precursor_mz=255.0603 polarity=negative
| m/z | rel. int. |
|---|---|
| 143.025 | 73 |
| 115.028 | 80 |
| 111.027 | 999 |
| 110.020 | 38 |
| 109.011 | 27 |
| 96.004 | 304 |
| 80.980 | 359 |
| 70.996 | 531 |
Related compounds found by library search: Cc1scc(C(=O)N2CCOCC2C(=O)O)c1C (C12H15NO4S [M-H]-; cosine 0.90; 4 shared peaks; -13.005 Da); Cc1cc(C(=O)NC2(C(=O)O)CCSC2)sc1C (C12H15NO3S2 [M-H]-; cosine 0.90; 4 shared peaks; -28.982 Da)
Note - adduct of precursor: [M-H]-
Theoretical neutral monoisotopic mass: 256.0670
Formulas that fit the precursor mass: C14H12N2OS (+2.1 ppm), C13H14ClFO2 (+3.7 ppm), C12H14FO3P (+4.4 ppm), C13H17ClOS (-5.0 ppm); 27 CHNOPSFCl formulas within 10 ppm
Which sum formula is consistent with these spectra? C14H12N2OS
Give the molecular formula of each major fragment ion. 143.025 C8H3N2O-; 115.028 C7H3N2-; 111.027 C6H7S-; 110.020 C6H6S-; 96.004 C5H4S-
What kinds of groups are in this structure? amide; nitrile; benzene ring; thiophene
Predicted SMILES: Cc1cc(C(=O)Nc2cccc(C#N)c2)sc1C
Which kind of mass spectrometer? Bruker timsTOF Pro 2
CE: 60 eV
CCS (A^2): 161.8
